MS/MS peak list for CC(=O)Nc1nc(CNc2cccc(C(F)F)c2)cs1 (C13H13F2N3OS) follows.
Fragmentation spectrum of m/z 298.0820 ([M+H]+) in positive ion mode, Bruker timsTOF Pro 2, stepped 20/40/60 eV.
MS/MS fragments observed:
High: m/z 113.017 [C4H5N2S+],155.028 [C6H7N2OS+]
Mid: m/z 86.006 [C3H4NS+],145.076,189.049 [C10H9N2S+],216.060,258.070 [C13H12N3OS+]
Low: m/z 70.995
